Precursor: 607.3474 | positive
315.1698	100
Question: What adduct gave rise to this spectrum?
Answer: [2M+Na]+
Question: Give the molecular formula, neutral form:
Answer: C16H24N2O3
Question: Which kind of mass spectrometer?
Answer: Bruker timsTOF Pro 2
Question: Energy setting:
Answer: 20/40/60 eV combined
Question: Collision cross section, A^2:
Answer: 259.7
